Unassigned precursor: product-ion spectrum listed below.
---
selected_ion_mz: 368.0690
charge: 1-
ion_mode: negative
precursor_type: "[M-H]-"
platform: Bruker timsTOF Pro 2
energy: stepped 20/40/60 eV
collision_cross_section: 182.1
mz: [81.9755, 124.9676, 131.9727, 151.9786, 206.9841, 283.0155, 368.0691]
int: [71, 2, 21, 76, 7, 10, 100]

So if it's [M-H]-, the molecule itself is 368.0690 + 1.0073 = 369.0763 Da.
Of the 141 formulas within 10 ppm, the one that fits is C16H14F3N3O2S (+1.1 ppm, RDBE 10).
With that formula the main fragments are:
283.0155 C12H6F3N2OS-, loss of C4H7NO
206.9841 C6H2F3N2OS-, loss of C10H11NO
151.9786 C4HF3NS-, loss of C12H12N2O2
131.9727 C4F2NS-, loss of C12H13FN2O2
81.9755 C3NS-, loss of C13H13F3N2O2
Fragments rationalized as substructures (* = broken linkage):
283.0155 *c1ccccc1C(=O)NCc1nc(C(F)(F)F)cs1
206.9841 *C(=O)NCc1nc(C(F)(F)F)cs1
151.9786 *c1nc(C(F)(F)F)cs1
81.9755 *c1csc(*)n1
Best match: 2-(2-oxopyrrolidin-1-yl)-N-{[4-(trifluoromethyl)-1,3-thiazol-2-yl]methyl}benzamide (C16H14F3N3O2S), SMILES O=C(NCc1nc(C(F)(F)F)cs1)c1ccccc1N1CCCC1=O
